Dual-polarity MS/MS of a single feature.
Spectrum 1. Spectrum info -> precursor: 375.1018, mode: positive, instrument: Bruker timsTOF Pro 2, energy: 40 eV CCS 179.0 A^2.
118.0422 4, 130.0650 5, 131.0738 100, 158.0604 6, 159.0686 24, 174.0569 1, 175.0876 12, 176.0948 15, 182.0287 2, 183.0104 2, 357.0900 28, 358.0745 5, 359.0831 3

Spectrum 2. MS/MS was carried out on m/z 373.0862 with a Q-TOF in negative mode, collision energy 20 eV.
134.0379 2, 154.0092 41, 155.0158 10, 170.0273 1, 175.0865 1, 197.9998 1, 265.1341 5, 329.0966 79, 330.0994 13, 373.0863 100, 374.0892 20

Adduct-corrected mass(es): 374.0945 from 375.1018 as [M+H]+, 374.0935 from 373.0862 as [M-H]-.
{"formula": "C18H18N2O5S", "fragments": "from the [M+H]+ precursor, 357.0900 C18H17N2O4S+, 176.0948 C10H12N2O+, 175.0876 C10H11N2O+, 159.0686 C10H9NO+, 131.0738 C9H9N+", "smiles": "OC(=O)c1cc(S(=O)(=O)N2CCCc3cc(C(N)=O)ccc32)ccc1C", "name": "5-[(6-carbamoyl-1,2,3,4-tetrahydroquinolin-1-yl)sulfonyl]-2-methylbenzoic acid"}
